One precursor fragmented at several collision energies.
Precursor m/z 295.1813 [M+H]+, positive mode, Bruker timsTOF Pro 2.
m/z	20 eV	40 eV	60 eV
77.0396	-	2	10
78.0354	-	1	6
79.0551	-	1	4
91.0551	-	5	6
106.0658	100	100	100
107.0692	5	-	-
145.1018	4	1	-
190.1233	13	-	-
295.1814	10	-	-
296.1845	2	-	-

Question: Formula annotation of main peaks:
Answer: 190.1233 C12H16NO+; 106.0658 C7H8N+
Question: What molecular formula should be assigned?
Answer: C19H22N2O
Question: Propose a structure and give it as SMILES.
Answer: O=C(NCCc1ccncc1)C1(Cc2ccccc2)CCC1
Question: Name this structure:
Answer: 1-benzyl-N-[2-(pyridin-4-yl)ethyl]cyclobutane-1-carboxamide
